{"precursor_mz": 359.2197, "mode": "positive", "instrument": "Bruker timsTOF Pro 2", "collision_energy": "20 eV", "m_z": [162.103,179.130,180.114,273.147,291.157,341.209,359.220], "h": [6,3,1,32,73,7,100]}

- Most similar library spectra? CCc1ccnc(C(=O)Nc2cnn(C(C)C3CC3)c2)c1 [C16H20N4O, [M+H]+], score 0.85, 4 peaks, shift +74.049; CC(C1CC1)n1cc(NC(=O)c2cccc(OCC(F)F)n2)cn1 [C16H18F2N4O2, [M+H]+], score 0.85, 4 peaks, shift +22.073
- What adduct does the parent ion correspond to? [M+H]+
- Candidate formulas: C23H31FS (-1.7 ppm), C18H26N6O2 (+2.0 ppm), C17H30N2O6 (+5.7 ppm), C13H32FN4O4P (-5.9 ppm), C11H31N6O5P (+8.6 ppm); 41 CHNOPSFCl formulas within 10 ppm
- Elemental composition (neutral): C18H26N6O2
- Structure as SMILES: C1(c2nncn2C)CC(O)C(CNC(=O)c2ccnn2C2CCCC2)C1
